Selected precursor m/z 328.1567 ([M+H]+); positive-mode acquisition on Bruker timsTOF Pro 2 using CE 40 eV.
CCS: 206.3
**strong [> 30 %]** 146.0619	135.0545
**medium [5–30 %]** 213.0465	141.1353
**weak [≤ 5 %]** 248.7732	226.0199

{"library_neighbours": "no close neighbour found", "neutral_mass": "327.1495", "formula": "C17H18FN5O", "fragments": "213.0465 C12H6FN2O+", "rdbe": "11", "name": "rac-5-[(3R,4S)-4-(1,5-dimethyl-1H-pyrazol-4-yl)pyrrolidin-3-yl]-3-(4-fluorophenyl)-1,2,4-oxadiazole", "smiles": "Cc1c(C2CNCC2c2nc(-c3ccc(F)cc3)no2)cnn1C"}
